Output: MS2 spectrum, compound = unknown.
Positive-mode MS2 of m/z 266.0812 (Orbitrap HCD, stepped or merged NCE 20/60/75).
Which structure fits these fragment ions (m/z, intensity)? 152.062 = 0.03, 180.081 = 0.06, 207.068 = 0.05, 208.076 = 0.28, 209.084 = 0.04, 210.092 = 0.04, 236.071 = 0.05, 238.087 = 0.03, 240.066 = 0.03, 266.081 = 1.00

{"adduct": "[M]+", "formula": "C16H12NO3+", "np_class": "Alkaloids > Tyrosine alkaloids > Protoberberine alkaloids", "name": "Ungeremine", "smiles": "Oc1cc2c3c(c1)c1cc4c(cc1c[n+]3CC2)OCO4"}
